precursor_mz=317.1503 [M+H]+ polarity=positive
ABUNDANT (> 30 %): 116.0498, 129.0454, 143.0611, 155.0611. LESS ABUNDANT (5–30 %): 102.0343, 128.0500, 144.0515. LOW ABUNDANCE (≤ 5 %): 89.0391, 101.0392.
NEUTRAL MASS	316.1423
CANDIDATE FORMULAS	C12H23F3N2O2S (-0.7 ppm), C9H22ClFN6O3 (+1.4 ppm), C17H20N2O4 (+2.3 ppm), C18H21FN2S (+6.6 ppm), C10H25N2O7P (+9.8 ppm); 47 CHNOPSFCl formulas within 10 ppm
FORMULA	C17H20N2O4
FRAGMENTS	155.0611 C10H7N2+; 143.0611 C9H7N2+; 128.0500 C9H6N+
SMILES	c1ccc2nc(C(=O)OCC)cc(NC(=O)COC(C)C)c2c1
INSTRUMENT	Bruker timsTOF Pro 2
COLLISION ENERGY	60 eV
CCS	175.2
